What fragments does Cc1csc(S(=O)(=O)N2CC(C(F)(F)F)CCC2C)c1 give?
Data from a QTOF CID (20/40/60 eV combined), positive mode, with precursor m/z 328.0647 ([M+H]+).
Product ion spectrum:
# mz | abundance
85.011 | 13
97.011 | 19
113.006 | 30
152.068 | 17
160.973 | 100
166.084 | 19
177.999 | 4
328.065 | 30
Ion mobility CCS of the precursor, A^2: 159.4
